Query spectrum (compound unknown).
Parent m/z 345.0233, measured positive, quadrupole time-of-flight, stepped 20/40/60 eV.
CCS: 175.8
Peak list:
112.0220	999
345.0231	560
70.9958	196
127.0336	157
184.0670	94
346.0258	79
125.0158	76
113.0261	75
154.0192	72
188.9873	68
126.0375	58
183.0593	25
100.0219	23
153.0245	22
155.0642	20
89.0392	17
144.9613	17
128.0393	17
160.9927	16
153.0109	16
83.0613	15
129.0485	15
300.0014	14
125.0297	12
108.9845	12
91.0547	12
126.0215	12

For [M+H]+ the neutral molecule weighs 345.0233 - 1.0073 = 344.0160.
formula_candidates=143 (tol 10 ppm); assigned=C14H14Cl2N2O2S; error=+2.1 ppm; rdbe=8
Major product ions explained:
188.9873 C8H7Cl2O+, loss of C6H8N2OS
184.0670 C8H12N2OS+, loss of C6H3Cl2O
125.0158 C7H6Cl+, loss of C7H9ClN2O2S; chlorobenzyl
112.0220 C5H6NS+, loss of C9H9Cl2NO2
For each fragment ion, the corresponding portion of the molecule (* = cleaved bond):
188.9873 *C(C)Oc1cccc(Cl)c1Cl
184.0670 *C(C)C(=O)NCc1csc(C)n1
112.0220 *Cc1csc(C)n1
Structure: Cc1nc(CNC(=O)C(C)Oc2cccc(Cl)c2Cl)cs1 (C14H14Cl2N2O2S).
Why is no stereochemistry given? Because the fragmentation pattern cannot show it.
